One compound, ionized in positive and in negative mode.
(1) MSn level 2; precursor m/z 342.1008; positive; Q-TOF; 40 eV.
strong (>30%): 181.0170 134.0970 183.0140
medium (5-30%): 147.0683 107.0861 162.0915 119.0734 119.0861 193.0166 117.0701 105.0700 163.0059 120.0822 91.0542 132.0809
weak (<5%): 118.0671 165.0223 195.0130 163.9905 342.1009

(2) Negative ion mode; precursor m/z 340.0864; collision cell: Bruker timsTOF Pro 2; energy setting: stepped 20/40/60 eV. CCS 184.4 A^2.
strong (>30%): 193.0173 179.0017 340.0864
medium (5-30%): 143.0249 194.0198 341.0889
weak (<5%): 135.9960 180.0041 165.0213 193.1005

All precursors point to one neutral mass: 341.0935 from 342.1008 as [M+H]+, 341.0937 from 340.0864 as [M-H]-.
1. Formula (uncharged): C18H16ClN3O2
2. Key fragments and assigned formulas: from the [M-H]- precursor, 193.0173 C9H6ClN2O-; 179.0017 C8H4ClN2O-; 143.0249 C8H3N2O-
3. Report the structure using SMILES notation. Cc1ccc(C)c(NC(=O)Cn2cnc3cc(Cl)ccc3c2=O)c1
